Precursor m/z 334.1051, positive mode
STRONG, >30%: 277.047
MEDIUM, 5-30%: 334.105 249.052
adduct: [M+H]+
formula: C16H19N3OS2
groups: amide; thioether; thiophene; pyrimidine
smiles: CC(Sc1ncnc2sc3c(c12)CCCC3)C(=O)NC1CC1
instrument: Bruker timsTOF Pro 2
collision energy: 20 eV
ccs: 178.2
